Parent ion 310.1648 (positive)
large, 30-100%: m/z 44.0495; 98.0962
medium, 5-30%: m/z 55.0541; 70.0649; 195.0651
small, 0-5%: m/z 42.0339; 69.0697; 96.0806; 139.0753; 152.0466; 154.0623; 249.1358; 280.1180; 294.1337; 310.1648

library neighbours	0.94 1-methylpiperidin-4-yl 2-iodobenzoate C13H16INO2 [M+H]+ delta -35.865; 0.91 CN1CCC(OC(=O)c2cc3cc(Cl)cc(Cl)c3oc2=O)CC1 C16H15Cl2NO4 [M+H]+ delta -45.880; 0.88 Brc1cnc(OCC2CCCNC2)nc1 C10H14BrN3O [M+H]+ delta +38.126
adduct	[M+H]+
candidate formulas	C16H23NO5 (-0.3 ppm), C11H24ClN5O3 (+2.4 ppm), C10H24N5O4P (+3.0 ppm), C9H20F5N5O (-4.1 ppm), C9H20FN7O4 (+4.7 ppm); 12 CHNOPSFCl formulas within 5 ppm
formula	C16H23NO5
name	1-methylpiperidin-4-yl 3,4,5-trimethoxybenzoate
smiles	c1(OC)cc(C(=O)OC2CCN(C)CC2)cc(OC)c1OC
instrument	Orbitrap ID-X
collision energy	45% (normalized)
